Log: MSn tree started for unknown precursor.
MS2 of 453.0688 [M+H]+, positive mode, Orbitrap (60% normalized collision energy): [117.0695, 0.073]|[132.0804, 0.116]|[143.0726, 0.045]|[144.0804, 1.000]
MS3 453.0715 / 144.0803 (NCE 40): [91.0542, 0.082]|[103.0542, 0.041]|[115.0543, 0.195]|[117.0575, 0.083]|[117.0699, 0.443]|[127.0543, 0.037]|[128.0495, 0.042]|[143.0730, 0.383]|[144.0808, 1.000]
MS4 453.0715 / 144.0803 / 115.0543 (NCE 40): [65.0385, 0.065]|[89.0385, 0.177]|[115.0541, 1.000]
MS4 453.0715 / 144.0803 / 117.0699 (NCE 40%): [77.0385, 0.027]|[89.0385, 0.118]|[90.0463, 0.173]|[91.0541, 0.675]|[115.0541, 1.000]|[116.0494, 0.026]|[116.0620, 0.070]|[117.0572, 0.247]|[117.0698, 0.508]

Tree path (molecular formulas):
C20H22ClN2O4S2+, minus C10H12ClNO4S2 gives C10H10N+, minus CH3N gives C9H7+
C20H22ClN2O4S2+, minus C10H12ClNO4S2 gives C10H10N+, minus CHN gives C9H9+
FORMULA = C20H21ClN2O4S2
SMILES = O=S1(=O)CC(NCCc2c[nH]c3ccccc23)C(S(=O)(=O)c2ccc(Cl)cc2)C1
